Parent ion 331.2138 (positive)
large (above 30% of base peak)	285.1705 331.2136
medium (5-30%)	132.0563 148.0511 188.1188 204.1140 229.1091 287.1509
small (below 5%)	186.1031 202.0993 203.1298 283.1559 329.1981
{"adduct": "[M+H]+", "formula": "C18H26N4O2", "fragments": "285.1705 C16H21N4O+; 204.1140 C11H14N3O+; 188.1188 C11H14N3+", "name": "2-ethyl-2-{3-[6-(piperidin-1-yl)pyridin-3-yl]-1,2,4-oxadiazol-5-yl}butan-1-ol", "smiles": "C(C)C(CC)(CO)c1nc(-c2ccc(N3CCCCC3)nc2)no1", "instrument": "Bruker timsTOF Pro 2", "collision_energy": "stepped 20/40/60 eV", "ccs": "192.0"}
